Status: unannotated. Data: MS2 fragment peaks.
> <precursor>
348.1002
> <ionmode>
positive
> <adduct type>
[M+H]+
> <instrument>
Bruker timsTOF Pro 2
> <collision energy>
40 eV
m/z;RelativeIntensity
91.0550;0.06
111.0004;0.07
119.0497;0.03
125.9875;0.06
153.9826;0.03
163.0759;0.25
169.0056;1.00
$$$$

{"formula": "C18H18ClNO4", "smiles": "O=C(NCCc1ccc2c(c1)OCCO2)c1cc(Cl)ccc1OC"}
